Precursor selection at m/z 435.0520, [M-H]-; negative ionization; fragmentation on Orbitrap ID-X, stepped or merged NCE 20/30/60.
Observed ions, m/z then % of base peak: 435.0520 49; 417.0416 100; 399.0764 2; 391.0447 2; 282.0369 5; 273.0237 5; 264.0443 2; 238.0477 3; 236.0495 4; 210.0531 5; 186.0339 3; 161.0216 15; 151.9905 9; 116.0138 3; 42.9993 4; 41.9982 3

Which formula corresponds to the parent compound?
C19H13BClF3N2O4
Any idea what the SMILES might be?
O=C(Nc1ccc(Cl)cc1B(O)O)c1ccc(Oc2ccc(C(F)(F)F)cc2)nc1
Compound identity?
HSL-IN-1
